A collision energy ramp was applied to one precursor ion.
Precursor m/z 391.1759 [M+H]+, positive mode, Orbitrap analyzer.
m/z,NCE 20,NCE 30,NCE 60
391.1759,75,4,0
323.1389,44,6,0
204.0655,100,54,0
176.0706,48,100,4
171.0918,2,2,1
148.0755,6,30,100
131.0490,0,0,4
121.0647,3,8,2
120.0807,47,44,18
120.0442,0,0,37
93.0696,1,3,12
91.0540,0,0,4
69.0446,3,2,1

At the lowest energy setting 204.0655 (C11H10NO3+) is the base peak; at the highest, 148.0755 (C9H10NO+) is.
Composition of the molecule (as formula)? C22H22N4O3. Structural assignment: CC1Oc2ccccc2N(CC(=O)NCc2ccccc2Cn2ccnc2)C1=O.
